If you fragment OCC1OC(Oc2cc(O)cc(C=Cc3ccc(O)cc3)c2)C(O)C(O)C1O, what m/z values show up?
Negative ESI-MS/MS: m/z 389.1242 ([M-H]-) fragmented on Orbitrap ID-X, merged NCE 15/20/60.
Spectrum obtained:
(143.0497,0.12) [C10H7O-]
(157.0653,0.02)
(159.0809,0.03)
(182.0732,0.02) [C13H10O-]
(183.0806,0.04) [C13H11O-]
(185.0600,0.19)
(225.0546,0.02) [C14H9O3-]
(227.0708,1.00) [C14H11O3-]
(389.1241,0.10) [C20H21O8-]
